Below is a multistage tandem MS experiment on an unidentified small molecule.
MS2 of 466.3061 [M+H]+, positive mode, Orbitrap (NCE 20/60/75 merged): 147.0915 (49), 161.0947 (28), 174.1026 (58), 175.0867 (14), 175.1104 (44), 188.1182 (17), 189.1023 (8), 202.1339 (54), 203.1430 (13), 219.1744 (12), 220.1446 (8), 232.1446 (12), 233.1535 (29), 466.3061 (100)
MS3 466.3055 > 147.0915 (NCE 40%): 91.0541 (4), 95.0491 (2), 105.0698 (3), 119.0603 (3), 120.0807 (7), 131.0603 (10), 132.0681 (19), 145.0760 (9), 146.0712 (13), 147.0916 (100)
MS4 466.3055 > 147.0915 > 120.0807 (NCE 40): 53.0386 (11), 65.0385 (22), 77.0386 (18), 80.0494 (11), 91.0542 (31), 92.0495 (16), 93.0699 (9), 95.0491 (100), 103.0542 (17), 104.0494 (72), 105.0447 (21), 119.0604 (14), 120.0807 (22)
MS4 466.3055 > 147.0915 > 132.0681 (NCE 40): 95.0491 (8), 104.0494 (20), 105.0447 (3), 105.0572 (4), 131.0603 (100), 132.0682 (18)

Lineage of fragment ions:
C28H40N3O3+ -(C19H29NO3)-> C9H11N2+ -(CHN)-> C8H10N+
C28H40N3O3+ -(C19H29NO3)-> C9H11N2+ -(CH3)-> C8H8N2+
1. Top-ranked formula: C28H39N3O3
2. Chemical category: Organooxygen compounds / Carbonyl compounds
3. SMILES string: Cc1cc2nc(NCCCO)n(CC(=O)c3cc(C(C)(C)C)c(O)c(C(C)(C)C)c3)c2cc1C
